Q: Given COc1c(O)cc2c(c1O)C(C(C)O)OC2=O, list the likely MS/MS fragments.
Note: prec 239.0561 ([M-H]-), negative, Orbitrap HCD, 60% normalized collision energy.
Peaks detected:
80.027 (83), 82.006 (35), 95.014 (86), 107.014 (83), 108.022 (378), 109.029 (940), 110.037 (40), 122.001 (38), 123.009 (147), 124.017 (857), 135.009 (50), 135.045 (83), 137.024 (749), 138.032 (183), 152.011 (999), 163.040 (65), 178.998 (93), 180.006 (85)
